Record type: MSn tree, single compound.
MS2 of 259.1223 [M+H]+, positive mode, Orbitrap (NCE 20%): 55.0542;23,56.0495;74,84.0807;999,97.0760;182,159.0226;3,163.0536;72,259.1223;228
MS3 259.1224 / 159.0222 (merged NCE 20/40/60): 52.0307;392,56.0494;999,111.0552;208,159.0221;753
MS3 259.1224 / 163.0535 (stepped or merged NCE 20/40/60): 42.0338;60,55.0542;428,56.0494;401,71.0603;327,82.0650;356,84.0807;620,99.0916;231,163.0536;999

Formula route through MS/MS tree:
C10H19N4O2S+, minus C5H12N2 gives C5H7N2O2S+
C10H19N4O2S+, minus C5H8N2 gives C5H11N2O2S+
Molecular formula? C10H18N4O2S. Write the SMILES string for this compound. Cc1c(S(=O)(=O)NC2CCNCC2)cnn1C.
